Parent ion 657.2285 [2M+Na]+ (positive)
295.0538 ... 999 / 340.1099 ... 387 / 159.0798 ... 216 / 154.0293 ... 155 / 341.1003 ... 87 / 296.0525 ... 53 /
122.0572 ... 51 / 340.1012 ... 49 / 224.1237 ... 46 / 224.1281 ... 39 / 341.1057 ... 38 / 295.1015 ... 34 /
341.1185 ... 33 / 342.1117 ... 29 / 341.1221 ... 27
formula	C16H19N3O2S
fragments	154.0293 C5H9NNaOS+, 122.0572 C5H9NNaO+
smiles	Cc1c(-c2ccccc2)[nH]c(SC(C)C(=O)N(C)C)nc1=O
name	N,N-dimethyl-2-[(5-methyl-4-oxo-6-phenyl-1,4-dihydropyrimidin-2-yl)sulfanyl]propanamide
instrument	Bruker timsTOF Pro 2
collision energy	60 eV
ccs	251.9
